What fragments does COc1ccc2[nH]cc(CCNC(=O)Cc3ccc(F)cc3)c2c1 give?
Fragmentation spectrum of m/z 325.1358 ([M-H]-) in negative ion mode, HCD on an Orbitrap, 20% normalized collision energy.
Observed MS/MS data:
strong (>30%): 325.1356
medium (5-30%): 310.1121 41.9981 189.1029
weak (<5%): 215.0822
